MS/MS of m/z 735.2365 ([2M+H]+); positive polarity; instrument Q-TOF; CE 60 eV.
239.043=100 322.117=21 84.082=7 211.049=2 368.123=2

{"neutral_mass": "367.1144", "formula": "C17H16F3N3O3", "precursor_ion": "C34H33F6N6O6+", "fragments": "322.117 C16H15F3N3O+, 239.043 C11H6F3N2O+, 84.082 C5H10N+", "smiles": "O=C(O)C1CCCCN1C(=O)c1cccc(-n2ccc(C(F)(F)F)n2)c1"}
